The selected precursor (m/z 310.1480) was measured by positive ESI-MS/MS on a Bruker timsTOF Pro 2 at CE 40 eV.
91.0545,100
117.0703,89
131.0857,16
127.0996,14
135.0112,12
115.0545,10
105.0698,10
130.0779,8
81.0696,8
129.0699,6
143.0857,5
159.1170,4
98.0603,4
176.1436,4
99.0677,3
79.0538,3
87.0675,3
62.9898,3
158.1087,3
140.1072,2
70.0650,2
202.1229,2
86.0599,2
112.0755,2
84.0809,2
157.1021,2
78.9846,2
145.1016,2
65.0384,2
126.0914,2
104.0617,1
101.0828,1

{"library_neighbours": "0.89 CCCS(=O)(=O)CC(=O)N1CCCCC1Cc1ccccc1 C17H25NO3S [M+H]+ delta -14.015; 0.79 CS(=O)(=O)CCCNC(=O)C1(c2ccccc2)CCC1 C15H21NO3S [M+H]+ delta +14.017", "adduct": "[M+H]+", "candidate_formulas": "C14H17F2N5O (+2.0 ppm), C16H23NO3S (+2.8 ppm), C12H23NO8 (-5.3 ppm), C17H16FN5 (+5.7 ppm); 25 CHNOPSFCl formulas within 10 ppm", "formula": "C16H23NO3S", "diagnostic_ions": "91.0545 = benzyl/tropylium", "rdbe": "6", "smiles": "CC(C(=O)N1CCCC1CCc1ccccc1)S(C)(=O)=O", "name": "2-methanesulfonyl-1-[2-(2-phenylethyl)pyrrolidin-1-yl]propan-1-one"}
